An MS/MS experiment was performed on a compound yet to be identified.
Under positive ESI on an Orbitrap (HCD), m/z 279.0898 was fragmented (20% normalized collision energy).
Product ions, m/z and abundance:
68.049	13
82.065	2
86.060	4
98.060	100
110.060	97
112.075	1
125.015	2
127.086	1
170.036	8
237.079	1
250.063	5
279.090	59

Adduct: [M+H]+
Neutral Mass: 278.0822
Precursor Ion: C14H16ClN2O2+
Fragments: 170.036 C8H9ClNO+, 110.060 C6H8NO+, 98.060 C5H8NO+, 68.049 C4H6N+
Diagnostic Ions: 125.015 = chlorobenzyl
Formula: C14H15ClN2O2
Rdbe: 8
Groups: amide, benzene ring, aryl chloride
Smiles: c1ccc(CC(=O)NCc2c(C)noc2C)cc1Cl
